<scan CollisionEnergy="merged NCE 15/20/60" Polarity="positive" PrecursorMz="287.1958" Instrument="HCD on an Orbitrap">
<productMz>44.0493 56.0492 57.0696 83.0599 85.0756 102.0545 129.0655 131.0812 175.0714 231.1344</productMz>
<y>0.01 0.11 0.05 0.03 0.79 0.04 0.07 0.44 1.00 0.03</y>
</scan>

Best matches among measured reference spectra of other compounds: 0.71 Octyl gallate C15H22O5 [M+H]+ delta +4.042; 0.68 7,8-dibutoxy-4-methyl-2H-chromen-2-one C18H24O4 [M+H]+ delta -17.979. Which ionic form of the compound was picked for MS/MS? [M+H]+. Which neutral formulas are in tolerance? C15H27FN2S (+2.2 ppm), C14H26N2O4 (-2.6 ppm). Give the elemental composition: C14H26N2O4. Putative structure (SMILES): CC(C)(C)OC(=O)C1CN(C(=O)OC(C)(C)C)CCN1.
